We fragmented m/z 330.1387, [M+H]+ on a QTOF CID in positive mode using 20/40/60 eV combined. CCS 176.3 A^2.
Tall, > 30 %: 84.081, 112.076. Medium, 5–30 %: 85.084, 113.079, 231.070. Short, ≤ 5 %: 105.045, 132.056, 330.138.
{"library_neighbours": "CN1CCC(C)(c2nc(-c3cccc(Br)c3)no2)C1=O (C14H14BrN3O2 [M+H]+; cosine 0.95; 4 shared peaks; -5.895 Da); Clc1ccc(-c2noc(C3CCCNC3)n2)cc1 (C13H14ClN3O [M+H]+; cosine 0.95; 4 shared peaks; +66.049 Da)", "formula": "C16H19N5OS", "fragments": "231.070 C11H11N4S+, 112.076 C6H10NO+, 84.081 C5H10N+", "smiles": "C=CCn1c(SCN2CCCCC2=O)nnc1-c1cccnc1"}
